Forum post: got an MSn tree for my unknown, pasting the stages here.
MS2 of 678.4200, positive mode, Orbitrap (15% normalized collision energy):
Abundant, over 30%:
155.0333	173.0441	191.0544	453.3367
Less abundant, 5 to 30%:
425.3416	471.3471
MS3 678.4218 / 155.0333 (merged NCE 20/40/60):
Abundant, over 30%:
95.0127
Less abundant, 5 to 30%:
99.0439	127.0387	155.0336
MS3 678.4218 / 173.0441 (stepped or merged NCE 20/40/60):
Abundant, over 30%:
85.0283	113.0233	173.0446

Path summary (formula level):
C37H60NO10+, minus C30H53NO6 gives C7H7O4+
C37H60NO10+, minus C30H51NO5 gives C7H9O5+
Q: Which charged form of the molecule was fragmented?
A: [M+NH4]+
Q: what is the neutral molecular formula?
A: C37H56O10
Q: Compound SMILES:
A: COC(=O)C1OC(OC2CCC3(C)C(CCC4(C)C3CC=C3C5CC(C)(C)CCC5(C(=O)O)CCC34C)C2(C)C=O)C(O)C(O)C1O
Q: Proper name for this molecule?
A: gypsogenin-3-O-glucuronide
Q: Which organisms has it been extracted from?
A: Silene vulgaris
